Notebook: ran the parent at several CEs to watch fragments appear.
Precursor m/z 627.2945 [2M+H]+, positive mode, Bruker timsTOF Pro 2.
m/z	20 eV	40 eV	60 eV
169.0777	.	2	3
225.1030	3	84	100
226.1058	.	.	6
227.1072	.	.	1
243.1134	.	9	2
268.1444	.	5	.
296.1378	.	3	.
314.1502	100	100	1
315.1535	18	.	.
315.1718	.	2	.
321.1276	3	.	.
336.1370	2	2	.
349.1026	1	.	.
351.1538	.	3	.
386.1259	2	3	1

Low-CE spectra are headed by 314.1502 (C17H20N3O3+); high-CE spectra are headed by 225.1030 (C14H13N2O+).
Fragments: 314.1502 C17H20N3O3+; 225.1030 C14H13N2O+
Formula: C17H19N3O3
Smiles: Cc1ccc(-n2nc(C(=O)NC(C)C(=O)O)c3c2CCC3)cc1
